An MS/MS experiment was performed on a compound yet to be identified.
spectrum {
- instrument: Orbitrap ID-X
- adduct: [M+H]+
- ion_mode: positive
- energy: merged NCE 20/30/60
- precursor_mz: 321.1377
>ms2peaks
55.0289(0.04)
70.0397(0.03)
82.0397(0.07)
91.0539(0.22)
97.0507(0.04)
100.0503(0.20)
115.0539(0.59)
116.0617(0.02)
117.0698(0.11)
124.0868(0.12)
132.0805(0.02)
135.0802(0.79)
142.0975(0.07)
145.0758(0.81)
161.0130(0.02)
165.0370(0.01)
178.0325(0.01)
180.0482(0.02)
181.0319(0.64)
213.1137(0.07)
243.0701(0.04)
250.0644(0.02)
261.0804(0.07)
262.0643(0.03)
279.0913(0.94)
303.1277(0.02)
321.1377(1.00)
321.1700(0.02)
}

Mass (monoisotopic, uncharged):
320.1307
Neutral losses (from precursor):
C3H6 (propene) to 279.0913
Which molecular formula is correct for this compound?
C15H20N4O2S
Proposed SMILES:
CC(C)n1ncnc1CNS(=O)(=O)c1ccc2c(c1)CCC2
